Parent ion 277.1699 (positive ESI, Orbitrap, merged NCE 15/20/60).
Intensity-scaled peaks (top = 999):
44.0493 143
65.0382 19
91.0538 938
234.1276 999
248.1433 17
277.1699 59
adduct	[M+H]+
formula	C19H20N2
smiles	C(c1ccccc1)n1c2c(c3ccccc31)CN(C)CC2
name	Mebhydrolin
